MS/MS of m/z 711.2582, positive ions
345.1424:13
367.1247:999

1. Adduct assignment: [2M+Na]+
2. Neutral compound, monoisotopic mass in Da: 344.1348
3. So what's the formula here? C16H19F3N2O3
4. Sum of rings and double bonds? 7
5. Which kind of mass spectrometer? Bruker timsTOF Pro 2
6. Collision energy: 40 eV
7. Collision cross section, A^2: 234.9
